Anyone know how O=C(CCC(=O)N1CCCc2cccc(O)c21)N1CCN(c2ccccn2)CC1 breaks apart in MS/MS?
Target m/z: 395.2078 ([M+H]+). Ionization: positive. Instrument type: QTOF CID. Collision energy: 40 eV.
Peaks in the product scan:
(98.061 2)
(121.077 7)
(126.055 12)
(147.092 100)
(148.090 14)
(150.092 3)
(164.119 2)
(218.129 11)
(232.097 13)
(246.124 33)
